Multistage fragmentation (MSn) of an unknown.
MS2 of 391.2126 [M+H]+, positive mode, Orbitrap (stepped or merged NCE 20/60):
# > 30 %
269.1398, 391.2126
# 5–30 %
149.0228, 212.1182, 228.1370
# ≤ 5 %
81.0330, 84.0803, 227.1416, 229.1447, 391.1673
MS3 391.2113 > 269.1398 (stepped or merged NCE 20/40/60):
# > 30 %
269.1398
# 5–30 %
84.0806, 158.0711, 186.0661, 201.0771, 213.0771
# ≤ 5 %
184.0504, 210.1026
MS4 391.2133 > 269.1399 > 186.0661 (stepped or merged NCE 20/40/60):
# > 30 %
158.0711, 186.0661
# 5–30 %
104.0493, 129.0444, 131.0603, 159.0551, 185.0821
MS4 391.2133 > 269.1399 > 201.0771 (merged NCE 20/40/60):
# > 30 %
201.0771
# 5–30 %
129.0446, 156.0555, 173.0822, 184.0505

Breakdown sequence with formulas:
C23H27N4O2+ -(C8H10O)-> C15H17N4O+ -(C5H9N)-> C10H8N3O+
C23H27N4O2+ -(C8H10O)-> C15H17N4O+ -(C5H8)-> C10H9N4O+
Q: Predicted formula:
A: C23H26N4O2
Q: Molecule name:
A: 3-(4-METHOXYPHENYL)-N-[4-(PIPERIDIN-1-YL)QUINAZOLIN-6-YL]PROPANAMIDE
Q: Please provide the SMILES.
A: n1cnc(N2CCCCC2)c2cc(NC(=O)CCc3ccc(OC)cc3)ccc12
